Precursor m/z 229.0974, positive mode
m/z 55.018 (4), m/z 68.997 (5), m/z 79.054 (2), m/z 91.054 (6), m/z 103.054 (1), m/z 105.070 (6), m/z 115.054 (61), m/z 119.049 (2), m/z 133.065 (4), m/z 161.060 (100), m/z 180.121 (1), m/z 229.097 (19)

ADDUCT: [M+H]+
FORMULA: C13H12N2O2
FRAGMENTS: 161.060 C10H9O2+; 115.054 C9H7+; 105.070 C8H9+
CLASS: Cinnamic acids and derivatives / Cinnamic acids
SMILES: c1cc(C=CC(=O)O)ccc1Cn1ccnc1
NAME: ozagrel
INSTRUMENT: Orbitrap ID-X
COLLISION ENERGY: stepped or merged NCE 20/30/60
